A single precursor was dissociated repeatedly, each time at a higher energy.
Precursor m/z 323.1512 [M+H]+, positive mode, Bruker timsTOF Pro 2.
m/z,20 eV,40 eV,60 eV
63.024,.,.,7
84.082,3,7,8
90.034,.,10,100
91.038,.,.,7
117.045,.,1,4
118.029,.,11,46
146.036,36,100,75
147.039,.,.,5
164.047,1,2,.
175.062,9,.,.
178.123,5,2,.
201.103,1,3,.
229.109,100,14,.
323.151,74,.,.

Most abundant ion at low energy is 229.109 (C12H13N4O+); at high energy it is 90.034 (C6H4N+).
For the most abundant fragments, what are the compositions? 229.109 C12H13N4O+, 146.036 C7H4N3O+, 90.034 C6H4N+. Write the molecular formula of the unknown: C18H18N4O2. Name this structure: 7-[2-(phenoxymethyl)pyrrolidine-1-carbonyl]-1H-1,2,3-benzotriazole. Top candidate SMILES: O=C(c1cccc2nn[nH]c12)N1CCCC1COc1ccccc1.
